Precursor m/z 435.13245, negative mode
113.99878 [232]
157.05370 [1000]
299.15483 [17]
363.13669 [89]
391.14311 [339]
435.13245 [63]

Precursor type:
[M-H]-
Which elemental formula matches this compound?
C22H21ClN6O2
Looking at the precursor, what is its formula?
C22H20ClN6O2-
For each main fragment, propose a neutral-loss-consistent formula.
391.14311 C21H20ClN6-, 363.13669 C22H15N6-, 157.05370 C7H10ClN2-, 113.99878 C4H3ClN2-
Name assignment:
Losartan carboxylic acid
Suggested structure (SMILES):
CCCCc1nc(Cl)c(C(=O)O)n1Cc1ccc(-c2ccccc2-c2nn[nH]n2)cc1
Instrument:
Orbitrap ID-X
Energy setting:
NCE 20/30/60 merged
